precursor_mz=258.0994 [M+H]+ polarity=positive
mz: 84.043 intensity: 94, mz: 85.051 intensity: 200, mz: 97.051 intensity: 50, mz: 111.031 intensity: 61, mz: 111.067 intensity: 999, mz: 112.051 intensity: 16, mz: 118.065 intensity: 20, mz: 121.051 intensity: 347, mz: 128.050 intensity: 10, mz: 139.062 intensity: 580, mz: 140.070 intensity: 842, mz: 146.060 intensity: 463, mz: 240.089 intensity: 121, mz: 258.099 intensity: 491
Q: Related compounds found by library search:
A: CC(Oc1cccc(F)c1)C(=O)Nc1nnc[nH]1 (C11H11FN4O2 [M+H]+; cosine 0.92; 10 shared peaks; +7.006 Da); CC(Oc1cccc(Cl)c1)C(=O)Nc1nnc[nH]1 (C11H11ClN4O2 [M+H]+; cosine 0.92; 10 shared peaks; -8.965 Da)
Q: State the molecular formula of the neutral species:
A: C12H11N5O2
Q: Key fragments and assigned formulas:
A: 146.060 C9H8NO+; 139.062 C5H7N4O+; 121.051 C5H5N4+; 111.067 C4H7N4+; 85.051 C2H5N4+
Q: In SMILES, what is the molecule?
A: CC(Oc1ccc(C#N)cc1)C(=O)Nc1nnc[nH]1
Q: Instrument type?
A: Bruker timsTOF Pro 2
Q: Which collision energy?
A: 20 eV
Q: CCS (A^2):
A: 170.3
